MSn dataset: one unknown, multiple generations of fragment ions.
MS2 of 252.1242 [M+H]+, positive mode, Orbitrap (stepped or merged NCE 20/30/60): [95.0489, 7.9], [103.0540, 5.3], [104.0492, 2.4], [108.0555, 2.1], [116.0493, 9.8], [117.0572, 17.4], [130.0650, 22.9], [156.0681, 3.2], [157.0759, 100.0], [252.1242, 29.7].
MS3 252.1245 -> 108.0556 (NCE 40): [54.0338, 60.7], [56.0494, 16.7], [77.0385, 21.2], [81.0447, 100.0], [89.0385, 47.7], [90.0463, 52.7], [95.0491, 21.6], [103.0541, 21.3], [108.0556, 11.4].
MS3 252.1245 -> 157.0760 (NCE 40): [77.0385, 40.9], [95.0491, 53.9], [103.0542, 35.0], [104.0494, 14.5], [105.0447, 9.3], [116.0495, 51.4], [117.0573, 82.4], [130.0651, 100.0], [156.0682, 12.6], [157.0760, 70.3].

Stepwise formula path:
C14H14N5+ -(C9H8N2)-> C5H6N3+
C14H14N5+ -(C4H5N3)-> C10H9N2+
Predicted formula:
C14H13N5
Annotation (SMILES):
c1ccc(-n2ccc(CNc3cnccn3)n2)cc1
